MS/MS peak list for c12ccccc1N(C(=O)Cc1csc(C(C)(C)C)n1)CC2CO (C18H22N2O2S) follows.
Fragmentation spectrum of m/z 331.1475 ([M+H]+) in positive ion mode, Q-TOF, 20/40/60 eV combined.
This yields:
strong [>30%]: 132.0813 [C9H10N+], 154.0690 [C8H12NS+], 331.1484 [C18H23N2O2S+]. medium [5-30%]: 70.9957, 98.0062 [C4H4NS+], 117.0577 [C8H7N+], 150.0918 [C9H12NO+], 176.0712 [C10H10NO2+], 182.0640 [C9H12NOS+]. weak [<5%]: 112.0219, 115.0547 [C9H7+].
